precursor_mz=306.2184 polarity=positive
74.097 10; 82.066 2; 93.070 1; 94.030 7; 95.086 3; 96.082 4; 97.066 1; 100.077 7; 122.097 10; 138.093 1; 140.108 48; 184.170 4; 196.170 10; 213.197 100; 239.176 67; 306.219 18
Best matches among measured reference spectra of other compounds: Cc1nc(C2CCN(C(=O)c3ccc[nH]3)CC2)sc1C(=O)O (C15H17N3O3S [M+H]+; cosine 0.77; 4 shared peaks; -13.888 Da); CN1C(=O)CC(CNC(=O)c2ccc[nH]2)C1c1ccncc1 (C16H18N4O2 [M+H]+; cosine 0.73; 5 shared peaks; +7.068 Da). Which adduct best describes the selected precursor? [M+H]+. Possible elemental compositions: C17H27N3O2 (+2.6 ppm), C12H28ClN7 (+5.4 ppm), C10H24FN9O (+7.7 ppm), C14H31N3O2S (-8.4 ppm); 9 CHNOPSFCl formulas within 10 ppm. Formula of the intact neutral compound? C17H27N3O2. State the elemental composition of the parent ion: C17H28N3O2+. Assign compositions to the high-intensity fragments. 239.176 C13H23N2O2+, 213.197 C12H25N2O+, 196.170 C12H22NO+, 140.108 C8H14NO+, 122.097 C8H12N+, 100.077 C5H10NO+, 94.030 C5H4NO+, 74.097 C4H12N+. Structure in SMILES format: CCN(CC)C(=O)CCC1CCN(C(=O)c2ccc[nH]2)CC1. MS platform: Bruker timsTOF Pro 2. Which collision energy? 20/40/60 eV combined. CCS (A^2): 172.5.
